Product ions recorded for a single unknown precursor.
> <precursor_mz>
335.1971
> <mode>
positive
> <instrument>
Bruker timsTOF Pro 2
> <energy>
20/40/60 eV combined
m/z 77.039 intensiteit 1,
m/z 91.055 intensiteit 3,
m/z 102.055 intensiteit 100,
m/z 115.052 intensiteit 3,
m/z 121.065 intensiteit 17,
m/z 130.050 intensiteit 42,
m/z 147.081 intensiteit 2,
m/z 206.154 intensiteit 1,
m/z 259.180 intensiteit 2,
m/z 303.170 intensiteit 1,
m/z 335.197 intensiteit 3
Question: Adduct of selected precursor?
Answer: [M+H]+
Question: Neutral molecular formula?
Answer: C18H26N2O4
Question: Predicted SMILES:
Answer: COC(=O)N(C)CC(=O)N1CCCCCC1c1ccc(OC)cc1
